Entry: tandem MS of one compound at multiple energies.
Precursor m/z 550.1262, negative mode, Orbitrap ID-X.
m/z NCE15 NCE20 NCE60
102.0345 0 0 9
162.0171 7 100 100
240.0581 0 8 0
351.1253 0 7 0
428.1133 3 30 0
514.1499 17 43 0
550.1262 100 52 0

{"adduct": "[M+Cl]-", "formula": "C27H25ClF3N3O2", "smiles": "CC(NC(=O)C(C)(C)Oc1ccc(C(F)(F)F)cn1)C(Cc1ccc(Cl)cc1)c1cccc(C#N)c1"}
